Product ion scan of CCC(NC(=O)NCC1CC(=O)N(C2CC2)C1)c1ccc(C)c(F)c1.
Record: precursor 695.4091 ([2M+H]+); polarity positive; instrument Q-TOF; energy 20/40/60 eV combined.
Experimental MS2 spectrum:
**MODERATE (5–30 %)** 72.081	123.060	181.098
**MAJOR (> 30 %)** 155.118	348.208
Collision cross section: 257.3
